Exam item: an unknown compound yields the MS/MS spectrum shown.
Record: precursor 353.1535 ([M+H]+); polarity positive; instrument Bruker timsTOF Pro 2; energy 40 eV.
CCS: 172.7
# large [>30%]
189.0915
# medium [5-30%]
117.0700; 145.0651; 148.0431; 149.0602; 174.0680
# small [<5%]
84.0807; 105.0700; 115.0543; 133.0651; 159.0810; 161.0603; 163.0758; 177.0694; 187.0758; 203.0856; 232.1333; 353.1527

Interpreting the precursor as [M+H]+ gives M = 353.1535 - 1.0073, i.e. 352.1462 Da.
Mass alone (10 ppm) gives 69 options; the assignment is C17H24N2O4S, error +1.5 ppm, RDBE 7.
Taking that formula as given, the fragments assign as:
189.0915 C12H13O2+, loss of C5H12N2O2S
174.0680 C11H10O2+, loss of C6H15N2O2S
149.0602 C9H9O2+, loss of C8H16N2O2S
148.0431 C5H10NO2S+, loss of C12H15NO2
145.0651 C10H9O+, loss of C7H16N2O3S
133.0651 C9H9O+, loss of C8H16N2O3S
117.0700 C9H9+, loss of C8H16N2O4S
Fragment-to-structure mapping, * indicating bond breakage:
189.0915 *CCCC(*)c1cccc2c1OCCO2
174.0680 *CCC(*)c1cccc2c1OCCO2
149.0602 *C(*)c1cccc2c1OCCO2
148.0431 *CCN1CCCS1(=O)=O
Result: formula C17H24N2O4S, SMILES O=S1(=O)CCCN1CCN1CCCC1c1cccc2c1OCCO2
